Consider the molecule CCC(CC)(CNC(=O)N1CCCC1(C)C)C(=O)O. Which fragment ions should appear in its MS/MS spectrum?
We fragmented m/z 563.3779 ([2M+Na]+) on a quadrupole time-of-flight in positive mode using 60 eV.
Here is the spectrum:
STRONG, over 30%: 293.183 [C14H26N2NaO3+] / 194.079 [C8H13NNaO3+]
MEDIUM, 5 to 30%: 157.084 / 157.079 / 126.091 [C7H12NO+] / 122.094 [C6H13NNa+]
WEAK, up to 5%: 118.086 [C5H12NO2+] / 100.110 [C6H14N+] / 83.085 [C6H11+]
